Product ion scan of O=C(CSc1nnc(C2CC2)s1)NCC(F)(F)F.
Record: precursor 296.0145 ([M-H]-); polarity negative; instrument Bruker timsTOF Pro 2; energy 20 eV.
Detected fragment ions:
Intense | 156.9898 [C5H5N2S2-] 222.0323 296.0143 [C9H9F3N3OS2-]
Moderate | 124.0014 [C3HF3NO-] 171.0061 197.0011 202.0254 256.0005 [C9H7FN3OS2-]
Collision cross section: 160.9
